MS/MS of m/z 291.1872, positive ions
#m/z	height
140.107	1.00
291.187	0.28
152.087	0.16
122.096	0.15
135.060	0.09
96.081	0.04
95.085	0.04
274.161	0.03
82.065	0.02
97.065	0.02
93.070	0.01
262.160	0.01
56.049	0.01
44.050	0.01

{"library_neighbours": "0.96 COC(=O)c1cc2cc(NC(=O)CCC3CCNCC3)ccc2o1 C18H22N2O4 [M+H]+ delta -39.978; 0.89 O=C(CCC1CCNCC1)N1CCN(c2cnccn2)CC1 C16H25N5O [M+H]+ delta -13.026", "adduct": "[M+H]+", "formula": "C17H23FN2O", "fragments": "152.087 C9H11FN+; 140.107 C8H14NO+; 122.096 C8H12N+", "name": "N-[2-(3-fluorophenyl)cyclopropyl]-3-(piperidin-4-yl)propanamide", "smiles": "O=C(CCC1CCNCC1)NC1CC1c1cccc(F)c1", "instrument": "Orbitrap ID-X", "collision_energy": "30% (normalized)"}
